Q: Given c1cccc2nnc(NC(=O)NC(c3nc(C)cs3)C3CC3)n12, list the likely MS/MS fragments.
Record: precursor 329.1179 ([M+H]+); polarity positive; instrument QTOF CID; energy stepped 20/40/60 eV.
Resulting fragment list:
<peaks>
66.034 ... 2
93.045 ... 19
112.022 ... 3
137.030 ... 19
150.038 ... 18
152.053 ... 100
161.046 ... 95
169.080 ... 9
</peaks>
